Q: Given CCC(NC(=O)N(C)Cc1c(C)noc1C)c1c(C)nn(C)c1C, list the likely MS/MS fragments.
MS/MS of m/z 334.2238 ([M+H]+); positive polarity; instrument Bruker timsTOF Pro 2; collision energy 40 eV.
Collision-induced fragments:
Major [above 30% of base peak] at m/z 111.092 [C6H11N2+],151.123 [C9H15N2+],194.129 [C10H16N3O+].
Moderate [5-30%] at m/z 84.045 [C4H6NO+],110.060 [C6H8NO+],123.092 [C7H11N2+].
Minor [below 5%] at m/z 68.050 [C4H6N+],109.076 [C6H9N2+].
Collision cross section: 172.2
